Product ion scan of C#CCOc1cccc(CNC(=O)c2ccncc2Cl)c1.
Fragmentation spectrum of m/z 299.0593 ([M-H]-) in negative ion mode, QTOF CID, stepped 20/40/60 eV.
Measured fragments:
mass | rel. int. (%)
111.9967 | 100
118.0296 | 16
120.0463 | 12
131.0500 | 9
132.0469 | 2
143.0494 | 26
144.0456 | 2
146.0238 | 4
147.0323 | 2
148.0393 | 5
157.0512 | 2
158.0613 | 80
159.0455 | 4
186.0554 | 30
